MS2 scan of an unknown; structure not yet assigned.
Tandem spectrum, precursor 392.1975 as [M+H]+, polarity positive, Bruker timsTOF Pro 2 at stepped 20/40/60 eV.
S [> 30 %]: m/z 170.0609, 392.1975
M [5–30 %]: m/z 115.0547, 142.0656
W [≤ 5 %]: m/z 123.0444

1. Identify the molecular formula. C23H25N3O3
2. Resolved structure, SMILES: c1cc2cccc(C(=O)N3CCC(NC(=O)c4cc(C)oc4C)CC3)c2nc1C
3. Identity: 2,5-dimethyl-N-[1-(2-methylquinoline-8-carbonyl)piperidin-4-yl]furan-3-carboxamide
